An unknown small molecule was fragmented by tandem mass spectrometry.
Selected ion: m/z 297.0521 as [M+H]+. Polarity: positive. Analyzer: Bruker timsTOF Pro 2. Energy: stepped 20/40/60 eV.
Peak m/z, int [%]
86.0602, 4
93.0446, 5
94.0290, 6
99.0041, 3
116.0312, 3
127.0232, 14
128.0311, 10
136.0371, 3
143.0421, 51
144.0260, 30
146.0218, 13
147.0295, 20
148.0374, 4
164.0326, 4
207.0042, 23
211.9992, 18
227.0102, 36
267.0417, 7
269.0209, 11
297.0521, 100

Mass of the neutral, [M+H]+ basis: 297.0521 - 1.0073 = 296.0448 Da
Mass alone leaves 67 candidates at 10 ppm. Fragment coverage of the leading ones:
C8H5F5N6O +1.1 ppm, 81%
C10H11F3N2O3S +1.9 ppm, 99%
C11H4F4N6 +5.0 ppm, 61%
Consensus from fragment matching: C10H11F3N2O3S (+1.9 ppm error, RDBE 5).
Subformula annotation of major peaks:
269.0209 C8H8F3N2O3S+, loss of ethylene (C2H4)
267.0417 C9H10F3N2O2S+, loss of formaldehyde (CH2O)
227.0102 C6H6F3N2O2S+, loss of C4H6O
211.9992 C6H5F3NO2S+, loss of C4H7NO
146.0218 C6H3F3N+, loss of C4H9NO3S
128.0311 C6H4F2N+, loss of C4H8FNO3S
86.0602 C4H8NO+, loss of C6H4F3NO2S
Matched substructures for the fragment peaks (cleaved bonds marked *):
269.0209 *OCC(*)NS(=O)(=O)c1ccc(C(F)(F)F)nc1
227.0102 *NS(=O)(=O)c1ccc(C(F)(F)F)nc1
211.9992 *S(=O)(=O)c1ccc(C(F)(F)F)nc1
146.0218 *c1ccc(C(F)(F)F)nc1
Taken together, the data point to O=S(=O)(NC1CCOC1)c1ccc(C(F)(F)F)nc1 (C10H11F3N2O3S).
